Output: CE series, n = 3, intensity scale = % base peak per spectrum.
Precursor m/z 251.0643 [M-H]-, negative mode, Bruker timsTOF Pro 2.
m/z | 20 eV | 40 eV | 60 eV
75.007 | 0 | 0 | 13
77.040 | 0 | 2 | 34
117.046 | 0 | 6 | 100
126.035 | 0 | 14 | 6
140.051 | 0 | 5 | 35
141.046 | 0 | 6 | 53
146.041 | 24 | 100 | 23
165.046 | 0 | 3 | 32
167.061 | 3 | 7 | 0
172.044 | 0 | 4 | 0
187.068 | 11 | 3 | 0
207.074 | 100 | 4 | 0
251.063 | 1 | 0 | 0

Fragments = 207.074 C11H9F2N2-; 187.068 C11H8FN2-; 165.046 C11H5N2-; 141.046 C9H5N2-; 140.051 C10H6N-
Formula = C12H10F2N2O2
Smiles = FC(F)c1c(C(=O)O)c(C)nn1-c1ccccc1
